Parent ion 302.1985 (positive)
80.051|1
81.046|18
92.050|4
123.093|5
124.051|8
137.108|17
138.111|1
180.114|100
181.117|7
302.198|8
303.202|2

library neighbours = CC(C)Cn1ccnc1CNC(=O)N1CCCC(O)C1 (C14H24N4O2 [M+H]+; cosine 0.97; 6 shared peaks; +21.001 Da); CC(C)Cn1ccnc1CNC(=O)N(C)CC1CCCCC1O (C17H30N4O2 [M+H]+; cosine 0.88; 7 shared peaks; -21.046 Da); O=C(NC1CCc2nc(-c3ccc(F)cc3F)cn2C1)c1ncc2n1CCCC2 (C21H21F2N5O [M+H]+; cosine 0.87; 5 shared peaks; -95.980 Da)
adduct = [M+H]+
neutral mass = 301.1903
formula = C16H23N5O
groups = urea, pyridine, imidazole
smiles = CC(C)Cn1ccnc1CNC(=O)N(C)Cc1ccncc1
name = 1-methyl-3-{[1-(2-methylpropyl)-1H-imidazol-2-yl]methyl}-1-[(pyridin-4-yl)methyl]urea
instrument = Bruker timsTOF Pro 2
collision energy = 20/40/60 eV combined
ccs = 172.8
